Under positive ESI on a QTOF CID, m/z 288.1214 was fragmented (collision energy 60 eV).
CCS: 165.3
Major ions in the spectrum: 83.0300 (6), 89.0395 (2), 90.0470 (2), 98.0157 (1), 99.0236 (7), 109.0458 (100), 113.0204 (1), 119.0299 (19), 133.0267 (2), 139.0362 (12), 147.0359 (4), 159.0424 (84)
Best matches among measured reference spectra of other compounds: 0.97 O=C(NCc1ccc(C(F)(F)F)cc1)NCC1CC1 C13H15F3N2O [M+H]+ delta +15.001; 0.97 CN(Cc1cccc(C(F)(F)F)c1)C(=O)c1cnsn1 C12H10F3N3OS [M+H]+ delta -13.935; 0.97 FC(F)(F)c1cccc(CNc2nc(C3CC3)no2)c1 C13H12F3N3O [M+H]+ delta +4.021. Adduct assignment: [M+H]+. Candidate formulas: C14H16F3NO2 (+2.8 ppm), C14H19F2NOS (-4.9 ppm), C11H20F3NO2S (-8.9 ppm); 32 CHNOPSFCl formulas within 10 ppm. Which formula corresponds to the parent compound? C14H16F3NO2. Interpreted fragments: 159.0424 C8H6F3+. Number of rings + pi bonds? 6. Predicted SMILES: O=C(O)C1CCCN(Cc2cccc(C(F)(F)F)c2)C1.
